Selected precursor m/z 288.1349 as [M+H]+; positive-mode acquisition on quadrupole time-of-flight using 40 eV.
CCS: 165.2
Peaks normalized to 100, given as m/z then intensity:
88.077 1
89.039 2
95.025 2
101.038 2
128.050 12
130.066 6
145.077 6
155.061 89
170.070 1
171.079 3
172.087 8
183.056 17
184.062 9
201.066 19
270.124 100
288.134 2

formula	C15H17N3O3
smiles	CC(C)C(=O)NCc1cccc(-n2ccc(C(=O)O)n2)c1
